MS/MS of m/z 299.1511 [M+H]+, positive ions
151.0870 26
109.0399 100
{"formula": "C16H18N4O2", "fragments": "151.0870 C8H11N2O+, 109.0399 C5H5N2O+", "rdbe": "10", "groups": "amide; benzene ring; pyrazole", "smiles": "c1ccc2nc(CNC(=O)c3cnn(C(C)C)c3C)oc2c1", "instrument": "Bruker timsTOF Pro 2", "collision_energy": "40 eV", "ccs": "174.4"}
